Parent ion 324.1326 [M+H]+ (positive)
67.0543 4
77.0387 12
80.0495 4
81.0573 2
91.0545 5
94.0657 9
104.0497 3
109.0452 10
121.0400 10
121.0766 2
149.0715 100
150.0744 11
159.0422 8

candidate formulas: C16H16F3N3O (+2.4 ppm), C15H27Cl2NS (+3.7 ppm), C8H20F3N5O3S (+4.4 ppm), C16H19F2N3S (-4.5 ppm), C10H19ClFN7O2 (-6.1 ppm); 42 CHNOPSFCl formulas within 10 ppm
formula: C16H16F3N3O
precursor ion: C16H17F3N3O+
fragments: 149.0715 C8H9N2O+, 109.0452 C7H6F+, 77.0387 C6H5+
diagnostic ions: 91.0545 = benzyl/tropylium; 77.0387 = phenyl
smiles: O=C(NCc1ccc(C(F)(F)F)cc1)c1[nH]nc2c1CCCC2
instrument: Bruker timsTOF Pro 2
collision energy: 60 eV
ccs: 176.3
